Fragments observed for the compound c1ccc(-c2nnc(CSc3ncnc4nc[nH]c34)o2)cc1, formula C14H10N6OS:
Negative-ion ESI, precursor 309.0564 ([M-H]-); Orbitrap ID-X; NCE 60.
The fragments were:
82.996 | 0.07 / 107.012 | 0.09 / 117.020 | 0.24 <C5HN4-> / 118.028 | 0.47 <C5H2N4-> / 150.000 | 0.65 <C5H2N4S-> / 151.008 | 0.16 <C5H3N4S-> / 162.000 | 1.00 / 189.011 | 0.35
